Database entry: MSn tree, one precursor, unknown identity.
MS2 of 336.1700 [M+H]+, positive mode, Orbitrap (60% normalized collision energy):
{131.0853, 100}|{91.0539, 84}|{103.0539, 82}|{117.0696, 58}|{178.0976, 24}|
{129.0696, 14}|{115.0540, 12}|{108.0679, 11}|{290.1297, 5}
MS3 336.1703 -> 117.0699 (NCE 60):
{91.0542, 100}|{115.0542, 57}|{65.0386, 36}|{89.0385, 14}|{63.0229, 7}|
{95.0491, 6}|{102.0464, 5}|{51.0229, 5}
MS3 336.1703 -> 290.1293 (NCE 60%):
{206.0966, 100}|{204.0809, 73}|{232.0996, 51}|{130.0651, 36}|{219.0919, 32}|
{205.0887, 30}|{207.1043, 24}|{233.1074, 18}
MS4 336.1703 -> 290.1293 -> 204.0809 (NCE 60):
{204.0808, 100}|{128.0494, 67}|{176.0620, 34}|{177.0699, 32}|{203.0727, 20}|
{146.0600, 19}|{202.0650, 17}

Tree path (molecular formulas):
C20H22N3O2+ -(C11H13N3O2)-> C9H9+
C20H22N3O2+ -(C2H6O)-> C18H16N3O+ -(C3H6N2O)-> C15H10N+
Formula	C20H21N3O2
Smiles	O=C1NCCN1c1cccc(NC(=O)C2(c3ccccc3)CCC2)c1
